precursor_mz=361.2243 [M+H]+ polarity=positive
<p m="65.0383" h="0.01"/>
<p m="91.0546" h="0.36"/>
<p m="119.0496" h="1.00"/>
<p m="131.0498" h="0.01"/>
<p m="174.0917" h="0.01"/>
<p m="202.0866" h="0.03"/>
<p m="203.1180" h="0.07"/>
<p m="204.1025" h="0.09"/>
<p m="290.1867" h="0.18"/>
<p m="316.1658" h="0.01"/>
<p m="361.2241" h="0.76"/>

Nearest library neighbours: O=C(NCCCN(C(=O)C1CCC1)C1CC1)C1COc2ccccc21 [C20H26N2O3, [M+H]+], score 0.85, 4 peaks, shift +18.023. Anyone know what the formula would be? C19H28N4O3. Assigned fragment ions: 290.1867 C16H24N3O2+, 119.0496 C8H7O+, 91.0546 C7H7+. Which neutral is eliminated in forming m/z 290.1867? C3H5NO. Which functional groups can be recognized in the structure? amide, tertiary amine, urea, benzene ring, piperazine, morpholine. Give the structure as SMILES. CCNC(=O)N1CCN(C(=O)c2cccc(CN3CCOCC3)c2)CC1. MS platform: Bruker timsTOF Pro 2. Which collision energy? stepped 20/40/60 eV. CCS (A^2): 179.1.
